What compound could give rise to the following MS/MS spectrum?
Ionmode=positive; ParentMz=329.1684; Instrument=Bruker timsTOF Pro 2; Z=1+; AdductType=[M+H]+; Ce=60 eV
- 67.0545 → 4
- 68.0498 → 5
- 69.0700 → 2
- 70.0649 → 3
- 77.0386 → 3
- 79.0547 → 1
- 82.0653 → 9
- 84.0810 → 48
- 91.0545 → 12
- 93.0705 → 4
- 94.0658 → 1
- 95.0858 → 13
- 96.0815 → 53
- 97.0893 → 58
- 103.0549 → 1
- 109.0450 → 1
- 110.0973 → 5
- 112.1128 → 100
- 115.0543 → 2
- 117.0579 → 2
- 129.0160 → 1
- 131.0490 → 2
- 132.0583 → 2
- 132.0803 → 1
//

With [M+H]+ as the ion type, we get M = 329.1684 - 1.0073 = 328.1611.
Mass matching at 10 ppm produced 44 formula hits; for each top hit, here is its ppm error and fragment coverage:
C19H24N2OS +0.6 ppm, 100%
C11H20N8O4 +1.1 ppm, 100%
C16H22F2N2O3 +3.9 ppm, 100%
Fragment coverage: C16H22F2N2O3 equals C11H20N8O4. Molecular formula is C16H22F2N2O3 (+3.9 ppm, RDBE 6).
Fragment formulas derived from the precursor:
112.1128 C7H14N+, loss of C9H9F2NO3
97.0893 C6H11N+, loss of C10H12F2NO3
96.0815 C6H10N+, loss of C10H13F2NO3
95.0858 C7H11+, loss of C9H12F2N2O3
91.0545 C7H7+, loss of C9H16F2N2O3
84.0810 C5H10N+, loss of C11H13F2NO3
82.0653 C5H8N+, loss of C11H15F2NO3
Portions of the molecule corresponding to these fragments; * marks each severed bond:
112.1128 *N1CCCC1C(*)(C)C
Identified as CC(C)(O)C1CCCN1C(=O)NCCOc1ccc(F)cc1F (molecular formula C16H22F2N2O3).
Remember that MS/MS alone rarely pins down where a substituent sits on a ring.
